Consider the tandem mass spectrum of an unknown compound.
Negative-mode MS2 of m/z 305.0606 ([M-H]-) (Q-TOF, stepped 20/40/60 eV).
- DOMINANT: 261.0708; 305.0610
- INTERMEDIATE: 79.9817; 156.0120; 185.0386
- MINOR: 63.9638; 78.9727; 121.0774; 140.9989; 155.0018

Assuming [M-H]-, subtracting the adduct gives 305.0606 + 1.0073 = 306.0679 Da for the neutral.
71 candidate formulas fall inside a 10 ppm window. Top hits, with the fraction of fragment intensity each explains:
C14H14N2O4S +1.5 ppm, 100%
C11H15FN2O5S -2.3 ppm, 100%
C9H15ClN6O2S +4.3 ppm, 100%
C8H15N6O3PS +4.8 ppm, 100%
Coverage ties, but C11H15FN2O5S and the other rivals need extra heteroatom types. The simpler C14H14N2O4S is right (+1.5 ppm; RDBE 9).
Proposed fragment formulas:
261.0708 C13H13N2O2S-, loss of carbon dioxide (CO2)
185.0386 C7H9N2O2S-, loss of C7H4O2
156.0120 C6H6NO2S-, loss of C8H7NO2
79.9817 H2NO2S-, loss of C14H11NO2
63.9638 O2S-, loss of C14H13N2O2
Pieces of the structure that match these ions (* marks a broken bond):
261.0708 *c1cccc(S(=O)(=O)NC(C)c2ccccn2)c1
185.0386 *S(=O)(=O)NC(C)c1ccccn1
156.0120 *NS(=O)(=O)c1cccc(*)c1
79.9817 *NS(*)(=O)=O
ID: CC(NS(=O)(=O)c1cccc(C(=O)O)c1)c1ccccn1  FORMULA: C14H14N2O4S
